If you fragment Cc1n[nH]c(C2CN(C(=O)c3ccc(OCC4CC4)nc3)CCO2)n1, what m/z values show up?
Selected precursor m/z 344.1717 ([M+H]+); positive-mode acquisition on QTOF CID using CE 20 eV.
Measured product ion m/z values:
{176.071, 100} C10H10NO2+
{344.172, 94} C17H22N5O3+
{290.125, 81} C13H16N5O3+
{122.024, 17} C6H4NO2+
{169.109, 15} C7H13N4O+
{81.045, 13} C4H5N2+
{223.156, 8}
{273.136, 6}
{219.087, 2}
